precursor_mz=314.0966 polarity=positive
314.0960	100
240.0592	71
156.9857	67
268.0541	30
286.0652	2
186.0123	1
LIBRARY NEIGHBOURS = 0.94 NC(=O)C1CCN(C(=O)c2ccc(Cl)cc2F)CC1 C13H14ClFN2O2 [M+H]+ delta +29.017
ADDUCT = [M+H]+
NEUTRAL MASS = 313.0881
FORMULA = C15H17ClFNO3
NEUTRAL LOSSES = C2H6O (ethanol) to 268.0541
SMILES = C(C)OC(=O)C1CCN(C(=O)c2cc(Cl)ccc2F)CC1
INSTRUMENT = Bruker timsTOF Pro 2
COLLISION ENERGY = 20 eV
